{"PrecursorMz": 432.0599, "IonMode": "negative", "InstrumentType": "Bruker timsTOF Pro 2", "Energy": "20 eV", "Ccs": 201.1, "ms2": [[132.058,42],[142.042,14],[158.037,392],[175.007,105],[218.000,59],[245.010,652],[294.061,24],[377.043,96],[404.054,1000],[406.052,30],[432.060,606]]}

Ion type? [M-H]-. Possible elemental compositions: C18H11ClF3N7O (+1.4 ppm), C14H18ClFN7O2PS (+4.4 ppm), C18H18F3NO4S2 (+9.8 ppm); 290 CHNOPSFCl formulas within 10 ppm. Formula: C18H11ClF3N7O. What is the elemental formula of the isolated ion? C18H10ClF3N7O-. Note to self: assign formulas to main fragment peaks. 245.010 C10H5ClF3N2-, 175.007 C9H4ClN2-. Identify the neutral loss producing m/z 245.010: C8H5N5O. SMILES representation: n1nncn1-c1ccc(NC(=O)c2cnn(-c3ccc(Cl)cc3)c2C(F)(F)F)cc1.
